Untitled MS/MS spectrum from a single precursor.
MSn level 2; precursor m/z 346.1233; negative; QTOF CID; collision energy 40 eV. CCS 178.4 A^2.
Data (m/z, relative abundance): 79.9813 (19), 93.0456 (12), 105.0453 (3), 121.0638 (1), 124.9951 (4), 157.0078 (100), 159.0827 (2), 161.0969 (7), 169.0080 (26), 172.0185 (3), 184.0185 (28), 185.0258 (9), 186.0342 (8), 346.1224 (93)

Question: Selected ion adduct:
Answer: [M-H]-
Question: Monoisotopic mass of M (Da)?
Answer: 347.1304
Question: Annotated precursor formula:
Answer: C17H20N3O3S-
Question: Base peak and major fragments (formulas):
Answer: 186.0342 C6H8N3O2S-, 184.0185 C6H6N3O2S-, 169.0080 C6H5N2O2S-, 161.0969 C11H13O-, 157.0078 C5H5N2O2S-, 124.9951 C5H3NOS-, 93.0456 C5H5N2-, 79.9813 H2NO2S-
Question: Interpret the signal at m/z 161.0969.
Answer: C11H13O-
Question: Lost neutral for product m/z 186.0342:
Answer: C11H12O
Question: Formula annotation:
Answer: C17H21N3O3S
Question: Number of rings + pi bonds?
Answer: 9
Question: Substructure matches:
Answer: aniline nitrogen; sulfonamide; benzene ring; pyridine
Question: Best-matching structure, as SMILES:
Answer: NS(=O)(=O)c1cccnc1NCC1(c2ccccc2)CCOCC1
